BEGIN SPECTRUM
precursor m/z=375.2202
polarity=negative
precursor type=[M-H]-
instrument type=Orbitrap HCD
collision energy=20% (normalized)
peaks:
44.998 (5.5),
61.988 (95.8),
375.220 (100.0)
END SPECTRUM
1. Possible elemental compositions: C20H29FN4O2 (+0.1 ppm), C11H31F2N8O2P (-0.2 ppm), C13H29FN10S (-1.8 ppm), C15H30ClFN8 (+2.3 ppm), C18H34FN2O3P (-4.3 ppm); 22 CHNOPSFCl formulas within 5 ppm
2. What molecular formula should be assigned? C20H29FN4O2
3. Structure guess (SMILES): O=C(Nc1cc(F)cc(N2CCOCC2)c1)N1CCC(C2CCCN2)CC1
